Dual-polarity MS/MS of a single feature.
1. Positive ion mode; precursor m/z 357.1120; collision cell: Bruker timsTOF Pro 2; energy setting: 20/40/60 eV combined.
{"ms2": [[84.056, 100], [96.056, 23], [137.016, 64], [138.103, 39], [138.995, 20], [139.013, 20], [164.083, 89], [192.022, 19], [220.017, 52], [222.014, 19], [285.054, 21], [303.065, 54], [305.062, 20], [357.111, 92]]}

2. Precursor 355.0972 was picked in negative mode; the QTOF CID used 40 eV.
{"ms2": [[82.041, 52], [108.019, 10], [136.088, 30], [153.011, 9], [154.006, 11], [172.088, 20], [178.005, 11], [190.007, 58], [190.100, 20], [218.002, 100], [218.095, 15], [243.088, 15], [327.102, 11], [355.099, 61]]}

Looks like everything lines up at 356.1047 from 357.1120 as [M+H]+, 356.1045 from 355.0972 as [M-H]- neutral.
Formula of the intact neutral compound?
C18H17ClN4O2
Which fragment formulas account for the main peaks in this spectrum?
from the [M-H]- precursor, 243.088 C12H11N4O2-; 218.002 C11H5ClNO2-; 190.007 C10H5ClNO-; 136.088 C7H10N3-; 82.041 C3H4N3-
Molecule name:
2-[2-(4-chlorophenyl)-1,3-oxazol-4-yl]-N-[1-(cyclopropylmethyl)-1H-pyrazol-5-yl]acetamide
Canonical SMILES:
c1(-c2nc(CC(=O)Nc3ccnn3CC3CC3)co2)ccc(Cl)cc1
